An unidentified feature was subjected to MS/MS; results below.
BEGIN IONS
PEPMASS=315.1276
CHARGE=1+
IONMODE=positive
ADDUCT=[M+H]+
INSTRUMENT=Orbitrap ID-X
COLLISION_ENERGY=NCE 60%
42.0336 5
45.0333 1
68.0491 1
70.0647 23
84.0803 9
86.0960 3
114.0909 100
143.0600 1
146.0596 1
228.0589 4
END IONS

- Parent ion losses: C4H9NO (morpholine) to 228.0589
- Which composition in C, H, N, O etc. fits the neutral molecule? C16H18N4OS
- What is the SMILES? c1ccc2c(c1)ccc1nnc(SCCN3CCOCC3)n12
